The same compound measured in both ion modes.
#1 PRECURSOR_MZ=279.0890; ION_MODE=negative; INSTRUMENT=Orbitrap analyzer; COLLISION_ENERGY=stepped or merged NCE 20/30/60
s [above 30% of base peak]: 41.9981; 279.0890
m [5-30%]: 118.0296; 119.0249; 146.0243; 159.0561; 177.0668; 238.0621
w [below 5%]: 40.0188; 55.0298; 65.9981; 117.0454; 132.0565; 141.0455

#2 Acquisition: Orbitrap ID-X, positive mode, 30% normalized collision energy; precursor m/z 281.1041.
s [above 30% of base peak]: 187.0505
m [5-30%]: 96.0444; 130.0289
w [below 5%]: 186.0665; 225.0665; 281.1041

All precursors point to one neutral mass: 280.0963 from 279.0890 as [M-H]-, 280.0968 from 281.1041 as [M+H]+.
formula	C15H12N4O2
fragments	from the [M-H]- precursor, 159.0561 C9H7N2O-, 119.0249 C6H3N2O-, 118.0296 C7H4NO-, 65.9981 C3NO-, 41.9981 CNO-
smiles	Cc1noc(-c2ccccc2C(=O)Nc2ccncc2)n1
